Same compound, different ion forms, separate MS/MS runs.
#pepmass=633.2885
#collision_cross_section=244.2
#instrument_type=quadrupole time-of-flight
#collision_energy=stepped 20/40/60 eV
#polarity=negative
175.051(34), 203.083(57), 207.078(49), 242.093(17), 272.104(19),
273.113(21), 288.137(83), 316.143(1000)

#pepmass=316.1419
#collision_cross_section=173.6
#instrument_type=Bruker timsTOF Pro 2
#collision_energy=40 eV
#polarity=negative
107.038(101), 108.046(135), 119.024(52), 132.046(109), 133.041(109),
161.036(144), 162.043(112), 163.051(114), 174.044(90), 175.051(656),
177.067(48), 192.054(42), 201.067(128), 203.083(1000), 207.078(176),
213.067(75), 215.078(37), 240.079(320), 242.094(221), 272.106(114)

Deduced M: 317.1479 from 633.2885 as [2M-H]-; 317.1492 from 316.1419 as [M-H]-.
1. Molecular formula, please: C15H19N5O3
2. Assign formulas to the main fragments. from the [M-H]- precursor, 207.078 C10H11N2O3-, 203.083 C11H11N2O2-, 175.051 C9H7N2O2-, 161.036 C8H5N2O2-, 108.046 C6H6NO-
3. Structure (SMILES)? COC1CN(C(=O)c2cc(C)nc(O)c2)CC1c1cn(C)nn1
4. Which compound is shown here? 4-[(3S,4S)-3-methoxy-4-(1-methyl-1H-1,2,3-triazol-4-yl)pyrrolidine-1-carbonyl]-6-methylpyridin-2-ol
